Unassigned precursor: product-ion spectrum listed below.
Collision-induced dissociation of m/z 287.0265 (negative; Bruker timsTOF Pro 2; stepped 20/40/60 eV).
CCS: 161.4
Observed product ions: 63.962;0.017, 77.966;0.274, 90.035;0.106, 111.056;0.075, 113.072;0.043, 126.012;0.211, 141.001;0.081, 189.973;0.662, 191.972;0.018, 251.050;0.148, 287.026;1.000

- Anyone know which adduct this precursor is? [M-H]-
- Mass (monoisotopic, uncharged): 288.0335
- Base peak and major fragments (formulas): 251.050 C11H11N2O3S-, 189.973 C6H5ClNO2S-, 141.001 C6H5O2S-, 111.056 C5H7N2O-, 77.966 NO2S-
- Ion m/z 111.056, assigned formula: C5H7N2O-
- Composition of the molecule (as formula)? C11H13ClN2O3S
- Give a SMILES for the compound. O=C1CCC(CNS(=O)(=O)c2ccccc2Cl)N1
